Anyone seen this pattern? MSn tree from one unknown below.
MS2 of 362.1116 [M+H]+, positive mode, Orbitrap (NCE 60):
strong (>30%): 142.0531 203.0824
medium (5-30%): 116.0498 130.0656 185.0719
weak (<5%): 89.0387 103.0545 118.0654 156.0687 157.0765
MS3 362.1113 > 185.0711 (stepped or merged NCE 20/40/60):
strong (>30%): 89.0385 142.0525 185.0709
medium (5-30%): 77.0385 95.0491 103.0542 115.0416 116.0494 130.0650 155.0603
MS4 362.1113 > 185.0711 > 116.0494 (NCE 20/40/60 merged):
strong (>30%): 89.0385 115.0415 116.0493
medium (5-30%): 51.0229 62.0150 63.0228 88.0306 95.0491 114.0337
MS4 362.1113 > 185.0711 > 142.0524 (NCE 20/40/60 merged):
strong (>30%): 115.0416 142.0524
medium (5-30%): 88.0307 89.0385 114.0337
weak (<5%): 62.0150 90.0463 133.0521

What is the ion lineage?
C18H15F3N3O2+ -(C7H6F3NO)-> C11H9N2O+ -(C2H3O)-> C9H6N2+
FORMULA	C18H14F3N3O2
SMILES	c1(NC(=O)c2cc(C)n(-c3ccccc3)n2)ccc(OC(F)F)c(F)c1
